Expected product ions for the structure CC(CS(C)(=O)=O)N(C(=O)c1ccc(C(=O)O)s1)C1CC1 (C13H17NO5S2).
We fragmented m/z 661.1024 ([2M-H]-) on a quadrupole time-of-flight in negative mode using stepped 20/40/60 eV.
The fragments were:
78.9860 (6) [CH3O2S-] 166.0330 (11) [C8H8NOS-] 202.0553 (4) [C8H12NO3S-] 286.0578 (100) [C12H16NO3S2-] 330.0473 (37) [C13H16NO5S2-]
CCS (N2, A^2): 243.5
